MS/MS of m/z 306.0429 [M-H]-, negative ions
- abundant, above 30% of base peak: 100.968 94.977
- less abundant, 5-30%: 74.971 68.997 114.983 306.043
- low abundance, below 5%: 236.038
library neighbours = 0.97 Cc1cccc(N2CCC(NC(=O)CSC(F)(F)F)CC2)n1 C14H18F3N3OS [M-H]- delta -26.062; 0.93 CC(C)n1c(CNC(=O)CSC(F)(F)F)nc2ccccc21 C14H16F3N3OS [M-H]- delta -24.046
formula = C12H12F3NO3S
smiles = O=C(CSC(F)(F)F)NCc1ccc2c(c1)OCCO2
name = N-[(2,3-dihydro-1,4-benzodioxin-6-yl)methyl]-2-[(trifluoromethyl)sulfanyl]acetamide
instrument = Bruker timsTOF Pro 2
collision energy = stepped 20/40/60 eV
ccs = 168.8
